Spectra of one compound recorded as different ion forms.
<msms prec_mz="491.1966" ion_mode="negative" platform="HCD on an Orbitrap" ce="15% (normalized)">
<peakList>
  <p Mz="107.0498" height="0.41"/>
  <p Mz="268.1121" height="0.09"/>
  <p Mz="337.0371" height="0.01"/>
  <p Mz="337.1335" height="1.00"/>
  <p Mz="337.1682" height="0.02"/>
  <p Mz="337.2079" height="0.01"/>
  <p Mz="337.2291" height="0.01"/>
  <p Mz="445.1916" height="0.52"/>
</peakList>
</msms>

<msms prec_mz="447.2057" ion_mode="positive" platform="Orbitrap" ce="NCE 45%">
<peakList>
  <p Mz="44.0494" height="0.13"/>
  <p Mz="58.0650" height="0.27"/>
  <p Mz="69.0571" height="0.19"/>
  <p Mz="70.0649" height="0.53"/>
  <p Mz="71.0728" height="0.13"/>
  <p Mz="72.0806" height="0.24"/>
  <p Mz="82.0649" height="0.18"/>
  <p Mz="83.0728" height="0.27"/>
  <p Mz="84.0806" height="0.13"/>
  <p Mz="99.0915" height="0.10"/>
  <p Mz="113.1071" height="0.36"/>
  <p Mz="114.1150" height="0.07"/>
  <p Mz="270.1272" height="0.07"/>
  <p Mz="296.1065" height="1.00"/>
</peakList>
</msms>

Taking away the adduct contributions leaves 446.1984 from 491.1966 as [M+HCOO]-; 446.1984 from 447.2057 as [M+H]+.
Formula: C22H30N4O4S
Fragments: from the [M+HCOO]- precursor, 445.1916 C22H29N4O4S-, 337.1335 C15H21N4O3S-, 268.1121 C12H18N3O2S-, 107.0498 C7H7O-
Smiles: Cc1ccccc1OCCNC(=O)Nc1cccc(S(=O)(=O)N2CCCN(C)CC2)c1
